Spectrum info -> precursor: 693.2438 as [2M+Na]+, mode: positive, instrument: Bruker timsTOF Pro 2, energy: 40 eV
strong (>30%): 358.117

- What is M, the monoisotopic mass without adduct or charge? 335.1270
- Which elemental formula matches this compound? C19H17N3O3
- Major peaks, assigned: 358.117 C19H17N3NaO3+
